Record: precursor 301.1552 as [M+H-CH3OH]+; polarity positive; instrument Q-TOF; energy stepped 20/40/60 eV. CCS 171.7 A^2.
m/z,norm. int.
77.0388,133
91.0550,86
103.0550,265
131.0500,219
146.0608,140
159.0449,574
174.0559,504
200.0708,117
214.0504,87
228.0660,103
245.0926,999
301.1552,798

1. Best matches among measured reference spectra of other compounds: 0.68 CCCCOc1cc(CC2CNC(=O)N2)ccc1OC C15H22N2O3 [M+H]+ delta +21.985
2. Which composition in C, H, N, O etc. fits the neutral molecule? C18H24N2O4
3. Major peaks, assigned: 245.0926 C13H13N2O3+, 174.0559 C10H8NO2+, 159.0449 C10H7O2+
4. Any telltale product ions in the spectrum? 77.0388 = phenyl
5. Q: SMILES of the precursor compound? COCc1c(C(=O)N(C)CC(=O)NC(C)(C)C)oc2ccccc12
